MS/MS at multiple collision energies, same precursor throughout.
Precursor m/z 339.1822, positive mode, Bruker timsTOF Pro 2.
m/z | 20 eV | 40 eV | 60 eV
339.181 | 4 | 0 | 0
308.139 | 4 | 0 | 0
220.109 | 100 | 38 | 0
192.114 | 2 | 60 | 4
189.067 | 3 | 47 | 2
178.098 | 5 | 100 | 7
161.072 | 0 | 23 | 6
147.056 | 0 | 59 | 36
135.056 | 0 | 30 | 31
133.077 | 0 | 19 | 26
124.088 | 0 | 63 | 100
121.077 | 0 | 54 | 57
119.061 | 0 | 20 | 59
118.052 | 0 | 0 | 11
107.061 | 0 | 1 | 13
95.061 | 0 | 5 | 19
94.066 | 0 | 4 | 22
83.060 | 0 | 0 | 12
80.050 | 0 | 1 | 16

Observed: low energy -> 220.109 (C11H14N3O2+) base peak; high energy -> 124.088 (C6H10N3+) base peak.
Q: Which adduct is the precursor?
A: [M+H]+
Q: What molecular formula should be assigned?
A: C19H22N4O2
Q: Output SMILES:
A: CN1C(=O)CCC(C(=O)N2Cc3ccccc3C2)C1c1cnn(C)c1
